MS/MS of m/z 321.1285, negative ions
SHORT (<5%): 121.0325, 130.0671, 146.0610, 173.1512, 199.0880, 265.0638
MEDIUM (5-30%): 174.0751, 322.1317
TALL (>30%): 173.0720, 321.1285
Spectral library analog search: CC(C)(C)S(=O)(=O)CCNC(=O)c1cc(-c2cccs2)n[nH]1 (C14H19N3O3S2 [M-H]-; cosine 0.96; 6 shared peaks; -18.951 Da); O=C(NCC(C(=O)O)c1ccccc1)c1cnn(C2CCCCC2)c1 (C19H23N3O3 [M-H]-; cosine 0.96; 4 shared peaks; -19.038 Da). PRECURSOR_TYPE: [M-H]-. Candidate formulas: C16H22N2O3S (+2.1 ppm), C12H21F2N4O2P (-3.9 ppm), C11H23ClN6OS (+4.7 ppm), C11H20F2N6OS (-9.2 ppm); 45 CHNOPSFCl formulas within 10 ppm. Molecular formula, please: C16H22N2O3S. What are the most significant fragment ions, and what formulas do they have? 173.0720 C10H9N2O-, 121.0325 C4H9O2S-. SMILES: C(C)(C)(C)S(=O)(=O)CCNC(=O)Cc1c[nH]c2ccccc12. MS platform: Bruker timsTOF Pro 2. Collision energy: 20 eV. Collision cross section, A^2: 170.7.
